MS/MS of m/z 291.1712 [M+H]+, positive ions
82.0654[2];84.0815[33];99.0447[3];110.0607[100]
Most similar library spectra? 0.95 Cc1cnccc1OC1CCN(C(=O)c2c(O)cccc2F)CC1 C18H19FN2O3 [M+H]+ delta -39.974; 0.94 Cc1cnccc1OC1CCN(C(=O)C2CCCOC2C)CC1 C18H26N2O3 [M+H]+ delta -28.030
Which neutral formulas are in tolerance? C16H22N2O3 (+3.0 ppm), C15H27ClO3 (-3.3 ppm), C9H19FN8O2 (+8.4 ppm), C13H26N2O3S (-8.6 ppm), C16H25ClF2 (+9.1 ppm); 15 CHNOPSFCl formulas within 10 ppm
Neutral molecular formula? C16H22N2O3
Composition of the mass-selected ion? C16H23N2O3+
What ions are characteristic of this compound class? 84.0815 = tetrahydropyridinium (piperidine type)
Give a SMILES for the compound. Cc1cnccc1OC1CCN(C(=O)C2CCOC2)CC1
Which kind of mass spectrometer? Bruker timsTOF Pro 2
Energy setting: 40 eV
Collision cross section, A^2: 177.4
